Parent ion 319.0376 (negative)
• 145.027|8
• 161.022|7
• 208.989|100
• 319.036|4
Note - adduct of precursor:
[M-H]-
Which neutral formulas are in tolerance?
C12H11F3N2O3S (+2.0 ppm), C7H12ClF3N6OS (+4.6 ppm), C9H13Cl2F3N4O (+9.5 ppm); 94 CHNOPSFCl formulas within 10 ppm
Suggest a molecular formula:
C12H11F3N2O3S
Product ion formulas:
208.989 C7H4F3O2S-; 145.027 C7H4F3-
Deduced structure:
Cc1noc(C)c1NS(=O)(=O)c1ccc(C(F)(F)F)cc1
Compound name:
N-(3,5-dimethyl-1,2-oxazol-4-yl)-4-(trifluoromethyl)benzene-1-sulfonamide
Instrument:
Bruker timsTOF Pro 2
Which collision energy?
20 eV
Collision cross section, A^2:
160.6
